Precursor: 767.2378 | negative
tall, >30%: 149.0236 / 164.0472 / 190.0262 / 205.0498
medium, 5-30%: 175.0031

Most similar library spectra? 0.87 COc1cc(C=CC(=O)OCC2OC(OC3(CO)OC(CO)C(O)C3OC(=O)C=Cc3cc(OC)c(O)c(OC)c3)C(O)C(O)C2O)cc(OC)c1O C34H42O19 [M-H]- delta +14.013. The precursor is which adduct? [M-H]-. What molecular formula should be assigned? C35H44O19. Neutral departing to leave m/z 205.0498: C24H34O15. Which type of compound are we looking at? Phenylpropanoids and polyketides / Cinnamic acids and derivatives. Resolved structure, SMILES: c1(OC)cc(C=CC(=O)OC2C(O)C(CO)OC2(CO)OC2OC(COC(=O)C=Cc3cc(OC)c(O)c(OC)c3)C(O)C(O)C2O)cc(OC)c1OC. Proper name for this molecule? Tenuifoliside C. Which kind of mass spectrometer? Orbitrap ID-X. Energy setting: NCE 60%.
